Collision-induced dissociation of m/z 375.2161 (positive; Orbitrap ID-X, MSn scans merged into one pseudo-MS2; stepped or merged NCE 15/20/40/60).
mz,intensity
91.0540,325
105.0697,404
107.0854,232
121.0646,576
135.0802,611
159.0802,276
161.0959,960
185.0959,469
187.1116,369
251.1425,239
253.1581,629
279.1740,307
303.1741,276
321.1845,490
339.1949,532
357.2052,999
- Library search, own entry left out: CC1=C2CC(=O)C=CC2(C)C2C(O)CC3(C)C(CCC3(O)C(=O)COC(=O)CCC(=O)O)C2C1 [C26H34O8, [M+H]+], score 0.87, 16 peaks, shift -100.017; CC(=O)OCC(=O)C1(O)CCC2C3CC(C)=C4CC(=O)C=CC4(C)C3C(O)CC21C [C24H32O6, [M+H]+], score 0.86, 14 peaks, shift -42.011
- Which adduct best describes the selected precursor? [M+H]+
- Chemical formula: C22H30O5
- Note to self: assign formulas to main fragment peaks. 357.2052 C22H29O4+; 253.1581 C18H21O+; 161.0959 C11H13O+; 135.0802 C9H11O+; 121.0646 C8H9O+
- Loss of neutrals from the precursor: H2O (water) to 357.2052
- Title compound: methylprednisolone
- Structure, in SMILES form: CC1CC2C(C(O)CC3(C)C2CCC3(O)C(=O)CO)C2(C)C=CC(=O)C=C12
